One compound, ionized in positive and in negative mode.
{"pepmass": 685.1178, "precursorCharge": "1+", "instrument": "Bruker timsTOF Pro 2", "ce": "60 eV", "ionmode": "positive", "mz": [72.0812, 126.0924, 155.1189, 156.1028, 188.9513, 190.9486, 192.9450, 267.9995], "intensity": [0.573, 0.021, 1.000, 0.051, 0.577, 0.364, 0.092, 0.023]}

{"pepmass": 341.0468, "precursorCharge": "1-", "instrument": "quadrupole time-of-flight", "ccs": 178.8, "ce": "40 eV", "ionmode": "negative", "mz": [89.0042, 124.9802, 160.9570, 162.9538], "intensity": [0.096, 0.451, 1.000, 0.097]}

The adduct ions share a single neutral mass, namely 342.0553 from 685.1178 as [2M+H]+; 342.0541 from 341.0468 as [M-H]-.
FORMULA: C15H16Cl2N2O3
FRAGMENTS: from the [M-H]- precursor, 160.9570 C6H3Cl2O-, 124.9802 C6H2ClO-, 89.0042 C6HO-
SMILES: O=C(NCC1CC(=O)N(C2CC2)C1)c1c(O)cc(Cl)cc1Cl
